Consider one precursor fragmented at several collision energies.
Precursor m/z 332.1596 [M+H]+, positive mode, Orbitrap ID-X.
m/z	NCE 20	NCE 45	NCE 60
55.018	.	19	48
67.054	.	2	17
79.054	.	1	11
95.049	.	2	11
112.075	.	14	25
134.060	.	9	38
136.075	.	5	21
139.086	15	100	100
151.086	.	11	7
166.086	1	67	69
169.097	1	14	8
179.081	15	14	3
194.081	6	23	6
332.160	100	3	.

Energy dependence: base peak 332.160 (C17H22N3O4+) at low CE -> 139.086 (C7H11N2O+) at high CE.
FRAGMENTS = 194.081 C10H12NO3+; 179.081 C9H11N2O2+; 166.086 C9H12NO2+; 151.086 C8H11N2O+; 139.086 C7H11N2O+; 136.075 C8H10NO+; 134.060 C8H8NO+; 112.075 C6H10NO+
FORMULA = C17H21N3O4
SMILES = c1(OC)cc(NC(=O)Cn2cnc(C(C)C)cc2=O)cc(OC)c1
